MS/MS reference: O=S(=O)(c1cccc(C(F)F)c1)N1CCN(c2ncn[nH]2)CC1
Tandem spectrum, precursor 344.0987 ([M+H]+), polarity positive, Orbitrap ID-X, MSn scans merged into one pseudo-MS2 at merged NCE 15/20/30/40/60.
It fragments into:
Tall, >30%: [68.049 [C4H6N+],85.051 [C2H5N4+],344.099 [C13H16F2N5O2S+]]
Medium, 5-30%: [69.057 [C4H7N+],83.048,97.051 [C3H5N4+],98.058 [C3H6N4+],110.059 [C4H6N4+],111.066 [C4H7N4+],138.077 [C5H8N5+],151.085 [C6H9N5+],153.101 [C6H11N5+]]
